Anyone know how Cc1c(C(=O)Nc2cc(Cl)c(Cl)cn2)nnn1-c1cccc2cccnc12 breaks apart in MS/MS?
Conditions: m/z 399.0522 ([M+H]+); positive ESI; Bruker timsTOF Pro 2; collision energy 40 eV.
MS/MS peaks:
181.077|100
169.077|90
209.075|52
171.092|35
188.962|29 C6H3Cl2N2O+
145.956|20 C5H2Cl2N+
128.050|19 C9H6N+
183.091|16
198.983|13
156.069|13
129.058|11 C9H7N+
188.999|10
155.061|9
226.978|9
335.070|9
225.090|6
300.101|5
308.059|5
353.037|3
299.094|3
